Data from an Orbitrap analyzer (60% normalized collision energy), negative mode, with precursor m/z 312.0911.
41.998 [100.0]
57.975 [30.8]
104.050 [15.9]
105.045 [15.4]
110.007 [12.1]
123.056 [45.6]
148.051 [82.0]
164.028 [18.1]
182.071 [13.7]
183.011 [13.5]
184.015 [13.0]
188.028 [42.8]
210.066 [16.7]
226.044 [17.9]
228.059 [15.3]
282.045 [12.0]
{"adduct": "[M-H]-", "formula": "C15H15N5OS", "rdbe": "11", "smiles": "Cc1nc2c(c(=O)[nH]1)CN(c1ncnc3sc(C)c(C)c13)C2"}
